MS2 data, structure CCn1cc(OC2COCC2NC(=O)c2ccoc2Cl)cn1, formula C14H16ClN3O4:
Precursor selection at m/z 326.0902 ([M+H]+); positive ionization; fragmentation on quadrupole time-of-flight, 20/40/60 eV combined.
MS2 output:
(128.9740, 100) = C5H2ClO2+
(181.0975, 28) = C9H13N2O2+
(326.0905, 25) = C14H17ClN3O4+
(86.9637, 12)
(163.0868, 9) = C9H11N2O+
(72.9845, 7) = C3H2Cl+
(125.0714, 7) = C6H9N2O+
(308.0799, 6) = C14H15ClN3O3+
(146.0005, 5) = C5H5ClNO2+
(113.0714, 5) = C5H9N2O+
(198.0320, 5) = C9H9ClNO2+
(153.0661, 4) = C7H9N2O2+
(100.9794, 3) = C4H2ClO+
(153.1026, 3) = C8H13N2O+
(97.0402, 3) = C4H5N2O+
